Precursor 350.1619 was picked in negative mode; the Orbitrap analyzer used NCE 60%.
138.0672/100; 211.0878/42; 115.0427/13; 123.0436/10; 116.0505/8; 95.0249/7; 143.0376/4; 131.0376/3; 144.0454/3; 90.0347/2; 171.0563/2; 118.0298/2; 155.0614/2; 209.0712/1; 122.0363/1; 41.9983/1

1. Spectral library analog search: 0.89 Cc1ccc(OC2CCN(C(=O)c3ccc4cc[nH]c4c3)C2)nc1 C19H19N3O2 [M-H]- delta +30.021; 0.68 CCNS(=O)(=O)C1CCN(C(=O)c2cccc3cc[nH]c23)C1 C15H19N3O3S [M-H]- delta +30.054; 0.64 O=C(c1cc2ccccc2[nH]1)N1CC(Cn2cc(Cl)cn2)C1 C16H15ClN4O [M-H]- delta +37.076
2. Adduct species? [M-H]-
3. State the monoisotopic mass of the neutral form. 351.1695
4. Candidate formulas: C15H26FNO7 (-0.4 ppm), C11H25N7O4S (+0.9 ppm), C19H21N5O2 (-1.0 ppm), C16H27F2NO3S (+3.4 ppm); 19 CHNOPSFCl formulas within 5 ppm
5. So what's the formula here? C19H21N5O2
6. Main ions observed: 211.0878 C13H11N2O-; 138.0672 C6H8N3O-; 115.0427 C8H5N-
7. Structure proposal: CN(C)c1cncc(OC2CCN(C(=O)c3ccc4[nH]ccc4c3)C2)n1
